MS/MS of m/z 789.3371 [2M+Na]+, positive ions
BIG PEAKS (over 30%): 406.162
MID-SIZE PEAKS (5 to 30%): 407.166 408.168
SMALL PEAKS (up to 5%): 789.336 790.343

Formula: C22H25NO5
What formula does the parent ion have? C44H50N2NaO10+
For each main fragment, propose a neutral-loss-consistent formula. 406.162 C22H25NNaO5+
Which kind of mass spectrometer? Bruker timsTOF Pro 2
Collision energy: stepped 20/40/60 eV
CCS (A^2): 280.8
